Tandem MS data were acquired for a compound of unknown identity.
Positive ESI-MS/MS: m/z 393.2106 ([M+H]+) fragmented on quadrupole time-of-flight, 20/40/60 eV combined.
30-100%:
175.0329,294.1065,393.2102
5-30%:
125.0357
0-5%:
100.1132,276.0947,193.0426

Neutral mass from [M+H]+: 393.2106 - 1.0073 = 392.2033 Da.
Taking C20H26F2N4O2 from the 77 candidates at 10 ppm (+2.4 ppm error, RDBE 9).
Main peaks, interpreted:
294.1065 C14H14F2N3O2+, loss of C6H13N
175.0329 C6H5F2N2O2+, loss of C14H22N2
125.0357 C5H5N2O2+, loss of C15H22F2N2
Fragment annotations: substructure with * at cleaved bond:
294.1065 *C(CNC(=O)c1cc(OC(F)F)n(C)n1)c1ccccc1
175.0329 *C(=O)c1cc(OC(F)F)n(C)n1
125.0357 *Oc1cc(C(*)=O)nn1C
It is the C20H26F2N4O2 compound drawn as CC1CCN(C(CNC(=O)c2cc(OC(F)F)n(C)n2)c2ccccc2)CC1.
